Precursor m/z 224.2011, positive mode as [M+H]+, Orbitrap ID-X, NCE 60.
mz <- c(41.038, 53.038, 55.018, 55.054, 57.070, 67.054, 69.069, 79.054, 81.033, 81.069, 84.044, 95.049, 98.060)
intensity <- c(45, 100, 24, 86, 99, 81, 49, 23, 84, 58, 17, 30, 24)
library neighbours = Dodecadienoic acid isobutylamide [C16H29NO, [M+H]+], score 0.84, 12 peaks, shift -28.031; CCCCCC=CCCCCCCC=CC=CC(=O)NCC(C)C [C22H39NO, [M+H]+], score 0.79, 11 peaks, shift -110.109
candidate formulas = C14H25NO (+0.9 ppm)
formula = C14H25NO
fragments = 81.033 C5H5O+, 67.054 C5H7+, 57.070 C4H9+, 55.054 C4H7+, 53.038 C4H5+
class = Fatty Acyls
np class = Fatty acids; Fatty amides; N-acyl amines
smiles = CCCCCC=CC=CC(=O)NCC(C)C
name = Pellitorine
reported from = Piper longum, Zanthoxylum gilletii, Piper nigrum and others
